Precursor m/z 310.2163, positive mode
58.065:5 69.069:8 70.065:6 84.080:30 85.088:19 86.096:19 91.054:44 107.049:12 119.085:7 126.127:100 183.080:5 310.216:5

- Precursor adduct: [M+H]+
- Predicted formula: C21H27NO
- Major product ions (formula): 126.127 C8H16N+; 91.054 C7H7+; 84.080 C5H10N+
- Proposed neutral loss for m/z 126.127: C13H12O
- Functional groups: tertiary amine, benzene ring, piperidine
- In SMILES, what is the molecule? CC(COc1ccccc1Cc1ccccc1)N1CCCCC1
- Compound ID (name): Benproperine
- Which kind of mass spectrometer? Orbitrap ID-X
- Collision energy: NCE 45
